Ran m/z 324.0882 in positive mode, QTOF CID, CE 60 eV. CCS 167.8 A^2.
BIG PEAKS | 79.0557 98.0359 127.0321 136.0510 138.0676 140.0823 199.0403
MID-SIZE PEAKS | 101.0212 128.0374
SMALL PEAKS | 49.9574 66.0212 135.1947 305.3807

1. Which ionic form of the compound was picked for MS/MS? [M+Na]+
2. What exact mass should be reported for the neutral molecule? 301.0984
3. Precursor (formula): C13H19NNaO5S+
4. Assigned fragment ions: 98.0359 C5H6O2+; 79.0557 C6H7+
5. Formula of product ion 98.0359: C5H6O2+
6. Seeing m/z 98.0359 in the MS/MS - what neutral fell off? C8H13NNaO3S
7. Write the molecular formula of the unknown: C13H19NO5S
8. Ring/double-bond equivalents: 5
9. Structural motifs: alcohol, methoxy, sulfonamide, benzene ring, pyrrolidine
10. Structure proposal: S(=O)(=O)(c1ccccc1OC)N1CC(OC)CC1CO
